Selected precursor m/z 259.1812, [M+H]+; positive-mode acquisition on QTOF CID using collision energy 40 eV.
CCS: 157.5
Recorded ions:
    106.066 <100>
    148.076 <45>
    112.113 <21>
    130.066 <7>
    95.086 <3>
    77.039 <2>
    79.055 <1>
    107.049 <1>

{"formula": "C16H22N2O", "smiles": "CC(=O)Nc1ccccc1CN1C2CCCC1CC2"}
